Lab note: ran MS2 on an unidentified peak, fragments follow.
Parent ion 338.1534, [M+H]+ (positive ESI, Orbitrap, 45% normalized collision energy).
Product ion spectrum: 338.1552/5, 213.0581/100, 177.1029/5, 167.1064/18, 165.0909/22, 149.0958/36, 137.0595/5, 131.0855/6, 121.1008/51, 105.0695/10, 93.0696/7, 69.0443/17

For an [M+H]+ ion, the uncharged species has mass 338.1534 - 1.0073 = 337.1461 Da.
Within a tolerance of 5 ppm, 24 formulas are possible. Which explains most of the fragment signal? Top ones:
C16H23N3O3S +0.3 ppm, 100%
C11H24ClN7OS +2.9 ppm, 96%
C13H24FN3O4S -3.1 ppm, 98%
C21H20FNO2 -5.0 ppm, 92%
Fragment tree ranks C16H23N3O3S first (+0.3 ppm, RDBE 7).
Main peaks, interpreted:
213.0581 C10H13O3S+, loss of C6H11N3
149.0958 C10H13O+, loss of C6H11N3O2S
131.0855 C10H11+, loss of C6H13N3O3S
121.1008 C9H13+, loss of C7H11N3O3S
105.0695 C8H9+, loss of C8H15N3O3S
93.0696 C7H9+, loss of C9H15N3O3S
69.0443 C3H5N2+, loss of C13H19NO3S
Record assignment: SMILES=CCOc1ccc(S(=O)(=O)NCCCn2ccnc2)c(C)c1C; formula=C16H23N3O3S
